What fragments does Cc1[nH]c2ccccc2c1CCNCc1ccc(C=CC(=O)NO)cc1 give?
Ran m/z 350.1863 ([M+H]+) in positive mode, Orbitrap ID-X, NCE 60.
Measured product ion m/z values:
peak_mz = [158.0964,158.0601,157.0886,146.0964,144.0569,143.0729,141.0699,131.0854,131.0728,130.0650,117.0697,117.0572,116.0619,115.0541,103.0540,91.0539]
h = [100,6,2,3,12,58,2,2,2,7,3,2,5,5,7,3]
ion = ["C11H12N+","C10H8NO+","C11H11N+","C10H12N+","C10H8O+","C10H9N+","C11H9+","C10H11+","C9H9N+","C9H8N+","C9H9+","C8H7N+","C9H8+","C9H7+","C8H7+","C7H7+"]
